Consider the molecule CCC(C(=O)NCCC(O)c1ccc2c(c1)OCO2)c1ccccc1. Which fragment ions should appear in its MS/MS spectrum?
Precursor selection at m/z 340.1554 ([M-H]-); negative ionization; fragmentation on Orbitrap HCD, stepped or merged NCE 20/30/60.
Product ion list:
41.998 49
44.014 12
133.030 24
162.092 23
163.039 68
262.065 12
304.075 65
340.154 100
